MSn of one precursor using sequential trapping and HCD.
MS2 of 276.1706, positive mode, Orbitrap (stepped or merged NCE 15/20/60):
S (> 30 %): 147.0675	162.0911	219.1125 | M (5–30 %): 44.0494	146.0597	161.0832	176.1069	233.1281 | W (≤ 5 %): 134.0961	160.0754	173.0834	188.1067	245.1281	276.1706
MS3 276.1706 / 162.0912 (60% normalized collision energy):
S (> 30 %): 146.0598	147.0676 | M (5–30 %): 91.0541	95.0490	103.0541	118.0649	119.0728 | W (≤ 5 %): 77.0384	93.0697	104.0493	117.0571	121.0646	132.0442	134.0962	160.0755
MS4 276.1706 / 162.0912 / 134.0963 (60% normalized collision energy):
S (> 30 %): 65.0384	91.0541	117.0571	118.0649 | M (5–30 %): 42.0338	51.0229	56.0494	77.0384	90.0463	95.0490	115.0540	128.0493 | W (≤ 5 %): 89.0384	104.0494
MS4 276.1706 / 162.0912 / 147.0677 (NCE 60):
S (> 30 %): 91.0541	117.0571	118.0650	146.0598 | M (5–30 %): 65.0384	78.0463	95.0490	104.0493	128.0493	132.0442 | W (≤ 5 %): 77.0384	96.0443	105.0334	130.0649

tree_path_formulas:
C15H22N3O2+, minus C5H10N2O gives C10H12NO+, minus CO gives C9H12N+
C15H22N3O2+, minus C5H10N2O gives C10H12NO+, minus CH3 gives C9H9NO+
Precursor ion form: [M+H]+. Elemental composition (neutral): C15H21N3O2. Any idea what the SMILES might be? CNC(=O)Oc1ccc2c(c1)C1(C)CCN(C)C1N2C. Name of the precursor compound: physostigmine. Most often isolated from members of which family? Streptomycetaceae.
